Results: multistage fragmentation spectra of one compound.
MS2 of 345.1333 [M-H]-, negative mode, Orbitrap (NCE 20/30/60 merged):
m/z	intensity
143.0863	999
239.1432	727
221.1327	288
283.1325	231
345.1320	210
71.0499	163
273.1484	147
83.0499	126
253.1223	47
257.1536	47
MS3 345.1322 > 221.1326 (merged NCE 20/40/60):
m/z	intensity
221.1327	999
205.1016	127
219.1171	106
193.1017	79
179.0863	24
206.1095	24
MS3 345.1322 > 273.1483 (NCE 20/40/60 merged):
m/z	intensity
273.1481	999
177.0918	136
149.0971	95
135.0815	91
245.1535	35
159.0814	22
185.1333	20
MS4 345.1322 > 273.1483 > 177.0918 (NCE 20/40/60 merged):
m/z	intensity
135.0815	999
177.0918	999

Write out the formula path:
C19H21O6- -(C2H4O6)-> C17H17-
C19H21O6- -(C2O3)-> C17H21O3- -(C6H8O)-> C11H13O2-
Assigned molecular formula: C19H22O6. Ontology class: Lipids and lipid-like molecules > Prenol lipids > Terpene lactones. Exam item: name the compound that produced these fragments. Gibberellic Acid 3-Isolactone. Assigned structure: C=C1CC23CC1(O)CCC2C1=CC2OC(=O)C(C)(C2O)C1C3C(=O)O.
